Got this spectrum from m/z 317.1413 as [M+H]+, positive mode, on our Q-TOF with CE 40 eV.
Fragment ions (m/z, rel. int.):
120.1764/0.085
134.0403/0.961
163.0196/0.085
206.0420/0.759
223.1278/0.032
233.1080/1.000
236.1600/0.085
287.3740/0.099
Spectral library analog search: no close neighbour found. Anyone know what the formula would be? C16H17FN4O2. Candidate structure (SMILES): n1c(C)noc1C1C(C)OCCN1Cc1ccc(F)c(C#N)c1.
